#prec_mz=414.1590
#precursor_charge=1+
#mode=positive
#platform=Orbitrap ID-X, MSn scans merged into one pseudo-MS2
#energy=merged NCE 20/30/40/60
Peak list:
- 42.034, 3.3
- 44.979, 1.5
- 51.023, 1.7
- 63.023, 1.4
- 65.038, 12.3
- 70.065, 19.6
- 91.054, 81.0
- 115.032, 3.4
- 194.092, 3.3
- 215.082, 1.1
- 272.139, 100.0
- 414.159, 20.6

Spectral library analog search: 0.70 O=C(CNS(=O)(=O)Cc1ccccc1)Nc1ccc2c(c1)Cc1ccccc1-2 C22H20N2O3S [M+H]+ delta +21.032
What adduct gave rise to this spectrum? [M+H]+
Which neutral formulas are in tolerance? C20H23N5O3S (-1.1 ppm), C17H21F2N5O5 (+1.6 ppm), C15H26F3N5OS2 (-3.3 ppm), C14H28ClN5O5S (+4.2 ppm); 69 CHNOPSFCl formulas within 5 ppm
Elemental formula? C20H23N5O3S
Identify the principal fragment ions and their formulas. 272.139 C15H18N3O2+; 194.092 C9H12N3O2+; 115.032 C4H7N2S+; 91.054 C7H7+; 70.065 C4H8N+; 65.038 C5H5+; 42.034 C2H4N+
Hallmark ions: 91.054 = benzyl/tropylium
Connectivity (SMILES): Cc1csc(NC(=O)CN2CCC3(CC2)NC(=O)N(Cc2ccccc2)C3=O)n1
